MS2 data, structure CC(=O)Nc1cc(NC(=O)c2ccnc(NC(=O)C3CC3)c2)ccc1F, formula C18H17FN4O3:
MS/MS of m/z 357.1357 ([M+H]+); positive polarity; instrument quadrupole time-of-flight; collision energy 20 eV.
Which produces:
m/e	relative abundance
69.034	31
247.099	21
289.110	999
315.126	104
339.126	37
357.136	725
CCS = 179.3
